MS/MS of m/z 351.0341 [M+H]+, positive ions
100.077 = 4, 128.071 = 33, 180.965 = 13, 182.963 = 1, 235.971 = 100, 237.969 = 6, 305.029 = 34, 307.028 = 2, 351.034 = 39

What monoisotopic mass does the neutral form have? 350.0266
Based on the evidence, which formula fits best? C15H15BrN2O3
Label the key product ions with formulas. 305.029 C14H14BrN2O+, 235.971 C10H7BrNO+, 128.071 C6H10NO2+
Functional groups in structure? carboxylic acid; tertiary amine; benzene ring; pyrrolidine; aryl bromide
Putative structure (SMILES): O=C(O)C1CCCN1Cc1ncc(-c2ccccc2Br)o1
Instrument: Bruker timsTOF Pro 2
Which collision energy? 20 eV
Collision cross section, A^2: 171.6
